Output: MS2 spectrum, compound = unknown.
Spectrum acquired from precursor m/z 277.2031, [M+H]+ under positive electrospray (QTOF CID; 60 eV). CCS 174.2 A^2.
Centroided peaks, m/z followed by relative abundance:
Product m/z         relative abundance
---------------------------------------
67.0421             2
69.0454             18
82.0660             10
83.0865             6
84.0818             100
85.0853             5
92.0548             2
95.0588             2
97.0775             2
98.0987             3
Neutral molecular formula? C15H24N4O. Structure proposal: C1CCCCC1NC(=O)N1CCC(n2ccnc2)CC1.
